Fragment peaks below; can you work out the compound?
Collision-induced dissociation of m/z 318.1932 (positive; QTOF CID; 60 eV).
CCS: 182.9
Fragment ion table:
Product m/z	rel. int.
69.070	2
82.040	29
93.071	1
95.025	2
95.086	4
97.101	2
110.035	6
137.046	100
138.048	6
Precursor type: [M+H]+
Identify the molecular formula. C16H23N5O2
Proposed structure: CC(NC(=O)CC1CCCCC1C)c1nnc2c(=O)[nH]ccn12
Any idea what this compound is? 2-(2-methylcyclohexyl)-N-(1-{8-oxo-7H,8H-[1,2,4]triazolo[4,3-a]pyrazin-3-yl}ethyl)acetamide
